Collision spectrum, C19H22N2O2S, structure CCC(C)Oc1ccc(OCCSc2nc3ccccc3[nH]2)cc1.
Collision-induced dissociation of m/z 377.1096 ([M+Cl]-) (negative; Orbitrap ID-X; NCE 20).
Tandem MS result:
108.021 0.21
165.091 0.60
175.033 1.00
341.132 0.52 C19H21N2O2S-
